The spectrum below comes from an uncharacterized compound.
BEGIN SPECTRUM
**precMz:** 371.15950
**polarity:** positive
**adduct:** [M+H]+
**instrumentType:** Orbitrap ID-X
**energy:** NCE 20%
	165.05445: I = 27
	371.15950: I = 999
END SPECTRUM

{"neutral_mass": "370.1529", "formula": "C20H22N2O5", "smiles": "O(C)c1cc(OC)cc(C(=O)Nc2ccc(N3CCCC3=O)c(OC)c2)c1"}
